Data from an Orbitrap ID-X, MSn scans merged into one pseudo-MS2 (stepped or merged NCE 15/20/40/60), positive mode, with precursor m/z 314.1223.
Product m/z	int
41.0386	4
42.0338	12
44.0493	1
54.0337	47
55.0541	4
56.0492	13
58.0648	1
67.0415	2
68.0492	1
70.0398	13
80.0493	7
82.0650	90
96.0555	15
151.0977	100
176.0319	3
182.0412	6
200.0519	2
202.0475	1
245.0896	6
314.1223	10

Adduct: [M+H]+
Formula: C13H14F3N5O
Precursor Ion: C13H15F3N5O+
Fragments: 151.0977 C7H11N4+; 96.0555 C4H6N3+; 82.0650 C5H8N+; 80.0493 C5H6N+; 70.0398 C2H4N3+; 56.0492 C3H6N+; 54.0337 C3H4N+; 42.0338 C2H4N+
Smiles: FC(F)(F)c1cc(OC2CN(CCn3nccn3)C2)ccn1
